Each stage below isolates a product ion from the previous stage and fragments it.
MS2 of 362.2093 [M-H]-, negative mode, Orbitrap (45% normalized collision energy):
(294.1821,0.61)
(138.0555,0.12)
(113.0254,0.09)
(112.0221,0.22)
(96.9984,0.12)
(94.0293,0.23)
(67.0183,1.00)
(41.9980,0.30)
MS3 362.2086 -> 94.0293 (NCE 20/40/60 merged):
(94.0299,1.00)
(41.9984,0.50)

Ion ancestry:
C19H28N3O4- -(C14H24N2O3)-> C5H4NO-
From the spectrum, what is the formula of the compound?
C19H29N3O4
What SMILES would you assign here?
CC(NC(=O)c1ccoc1)C(=O)NCC1(N2CCOCC2)CCCCC1
